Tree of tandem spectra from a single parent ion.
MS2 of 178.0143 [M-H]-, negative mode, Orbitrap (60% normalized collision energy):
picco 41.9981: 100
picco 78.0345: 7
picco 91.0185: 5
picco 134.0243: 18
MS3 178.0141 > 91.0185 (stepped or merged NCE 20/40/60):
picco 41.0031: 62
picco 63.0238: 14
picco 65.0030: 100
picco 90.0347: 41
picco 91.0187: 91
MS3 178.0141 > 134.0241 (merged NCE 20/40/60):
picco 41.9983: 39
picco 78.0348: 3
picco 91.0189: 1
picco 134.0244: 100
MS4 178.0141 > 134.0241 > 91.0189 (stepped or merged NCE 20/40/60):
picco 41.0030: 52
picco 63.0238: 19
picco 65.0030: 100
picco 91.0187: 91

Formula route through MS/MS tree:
C8H4NO4- -(CO2)-> C7H4NO2- -(CHNO)-> C6H3O-
State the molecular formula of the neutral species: C8H5NO4
What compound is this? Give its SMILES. O=C(O)c1cccc2[nH]c(=O)oc12
